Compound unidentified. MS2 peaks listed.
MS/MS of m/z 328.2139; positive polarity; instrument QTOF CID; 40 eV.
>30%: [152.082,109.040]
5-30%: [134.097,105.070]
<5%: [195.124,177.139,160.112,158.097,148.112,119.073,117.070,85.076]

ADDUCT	[M+H]+
PRECURSOR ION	C18H26N5O+
FORMULA	C18H25N5O
GROUPS	amide; tertiary amine; benzene ring; piperazine; pyrazole
SMILES	CN1CCN(CCNC(=O)c2ccnn2C)C(c2ccccc2)C1
NAME	1-methyl-N-[2-(4-methyl-2-phenylpiperazin-1-yl)ethyl]-1H-pyrazole-5-carboxamide
